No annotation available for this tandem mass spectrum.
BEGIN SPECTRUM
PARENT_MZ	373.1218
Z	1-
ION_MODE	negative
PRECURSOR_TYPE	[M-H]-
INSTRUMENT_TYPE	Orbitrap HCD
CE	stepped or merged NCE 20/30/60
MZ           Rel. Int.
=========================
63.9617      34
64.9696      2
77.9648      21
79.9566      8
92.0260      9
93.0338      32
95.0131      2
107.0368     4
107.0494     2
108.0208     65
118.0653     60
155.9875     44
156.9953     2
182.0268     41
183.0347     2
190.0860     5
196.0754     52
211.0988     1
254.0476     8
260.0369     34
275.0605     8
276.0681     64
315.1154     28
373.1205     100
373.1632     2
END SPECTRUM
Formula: C19H22N2O4S
Groups: amide, sulfonamide, benzene ring
Name: N-cyclopropyl-2-(4-{[(1-phenylethyl)amino]sulfonyl}phenoxy)acetamide
Smiles: CC(NS(=O)(=O)c1ccc(OCC(=O)NC2CC2)cc1)c1ccccc1
